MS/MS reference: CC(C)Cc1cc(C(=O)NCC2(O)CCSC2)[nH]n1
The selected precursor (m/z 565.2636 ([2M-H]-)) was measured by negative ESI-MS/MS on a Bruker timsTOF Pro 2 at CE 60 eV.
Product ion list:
110.024	7
123.091	22	C7H11N2-
123.095	8
158.027	7	C6H8NO2S-
166.097	12	C8H12N3O-
166.100	13
180.113	34	C9H14N3O-
192.114	15	C10H14N3O-
216.116	6	C12H14N3O-
220.116	17
230.132	7	C10H20N3OS-
234.124	94	C12H16N3O2-
264.119	5	C13H18N3OS-
282.128	100	C13H20N3O2S-
Ion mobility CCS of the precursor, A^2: 241.0
